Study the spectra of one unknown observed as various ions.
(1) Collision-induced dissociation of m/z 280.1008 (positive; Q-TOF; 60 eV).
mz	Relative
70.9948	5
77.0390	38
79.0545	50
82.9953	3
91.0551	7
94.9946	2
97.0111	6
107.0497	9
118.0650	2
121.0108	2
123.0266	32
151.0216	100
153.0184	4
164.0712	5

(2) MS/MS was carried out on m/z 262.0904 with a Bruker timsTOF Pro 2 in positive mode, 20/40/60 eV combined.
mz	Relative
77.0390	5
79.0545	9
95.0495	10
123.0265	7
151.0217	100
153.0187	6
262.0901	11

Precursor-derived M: 279.0935 from 280.1008 as [M+H]+; 279.0937 from 262.0904 as [M+H-H2O]+.
1. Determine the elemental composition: C14H17NO3S
2. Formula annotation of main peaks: from the [M+H-H2O]+ precursor, 151.0217 C8H7OS+, 123.0265 C7H7S+, 95.0495 C6H7O+, 79.0545 C6H7+, 77.0390 C6H5+
3. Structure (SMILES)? O=C(NC1CCCC1C(=O)O)c1cc2c(s1)CCC2
